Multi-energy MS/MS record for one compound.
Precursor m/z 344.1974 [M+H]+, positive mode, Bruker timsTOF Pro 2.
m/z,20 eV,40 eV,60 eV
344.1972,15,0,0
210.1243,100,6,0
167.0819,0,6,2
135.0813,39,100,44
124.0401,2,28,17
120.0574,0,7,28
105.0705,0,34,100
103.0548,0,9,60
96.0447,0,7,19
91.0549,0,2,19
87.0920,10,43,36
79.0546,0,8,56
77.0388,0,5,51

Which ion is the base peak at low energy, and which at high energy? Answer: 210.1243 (C10H16N3O2+) and 105.0705 (C8H9+), respectively.
{"fragments": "210.1243 C10H16N3O2+; 135.0813 C9H11O+; 124.0401 C6H6NO2+; 105.0705 C8H9+; 103.0548 C8H7+; 96.0447 C5H6NO+; 91.0549 C7H7+; 87.0920 C4H11N2+", "formula": "C19H25N3O3", "smiles": "COc1cccc(C(C)N2CCN(C(=O)Cc3cc(C)on3)CC2)c1"}
